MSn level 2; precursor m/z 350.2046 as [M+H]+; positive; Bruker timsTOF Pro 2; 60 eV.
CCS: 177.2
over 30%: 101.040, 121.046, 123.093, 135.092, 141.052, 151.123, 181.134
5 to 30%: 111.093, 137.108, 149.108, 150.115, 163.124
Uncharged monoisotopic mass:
349.1966
Identify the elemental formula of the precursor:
C19H26F2N3O+
Label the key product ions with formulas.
181.134 C10H17N2O+; 151.123 C9H15N2+; 150.115 C9H14N2+; 141.052 C8H7F2+; 111.093 C6H11N2+
m/z 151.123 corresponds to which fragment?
C9H15N2+
The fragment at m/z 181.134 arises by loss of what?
C9H9F2N
Predicted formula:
C19H25F2N3O
Calc. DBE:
8
Annotated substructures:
secondary amine; benzene ring; pyrazole; aryl fluoride
Report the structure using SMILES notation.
Cc1nn(C)c(C)c1C1OCCC1CNC(C)c1cc(F)ccc1F
Title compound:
[1-(2,5-difluorophenyl)ethyl]({[2-(1,3,5-trimethyl-1H-pyrazol-4-yl)oxolan-3-yl]methyl})amine
